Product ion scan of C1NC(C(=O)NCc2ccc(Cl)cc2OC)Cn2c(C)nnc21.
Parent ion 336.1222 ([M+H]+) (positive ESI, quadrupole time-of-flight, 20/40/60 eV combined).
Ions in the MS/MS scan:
dominant (over 30%)	125.0161; 155.0266; 336.1223
intermediate (5 to 30%)	89.0392; 137.0832
minor (up to 5%)	96.0562; 99.0002
CCS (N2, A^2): 170.8
